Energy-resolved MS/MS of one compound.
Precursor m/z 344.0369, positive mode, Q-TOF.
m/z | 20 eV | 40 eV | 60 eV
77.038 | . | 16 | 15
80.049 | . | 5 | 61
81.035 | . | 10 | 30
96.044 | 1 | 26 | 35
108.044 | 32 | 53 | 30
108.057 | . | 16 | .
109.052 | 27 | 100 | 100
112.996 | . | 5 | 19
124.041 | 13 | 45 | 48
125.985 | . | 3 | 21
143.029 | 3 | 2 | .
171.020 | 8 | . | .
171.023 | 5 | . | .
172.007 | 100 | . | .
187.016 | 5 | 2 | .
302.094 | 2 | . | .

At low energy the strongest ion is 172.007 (C6H6NO3S+), but at high energy 109.052 (C6H7NO+) outgrows it.
What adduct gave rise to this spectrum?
[M+H]+
Which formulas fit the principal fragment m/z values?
172.007 C6H6NO3S+, 109.052 C6H7NO+, 108.044 C6H6NO+, 80.049 C5H6N+, 77.038 C6H5+
Determine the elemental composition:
C14H14ClNO5S
Structure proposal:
COc1cc(S(=O)(=O)Nc2cccc(O)c2)c(OC)cc1Cl
Name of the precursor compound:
4-chloro-N-(3-hydroxyphenyl)-2,5-dimethoxybenzene-1-sulfonamide
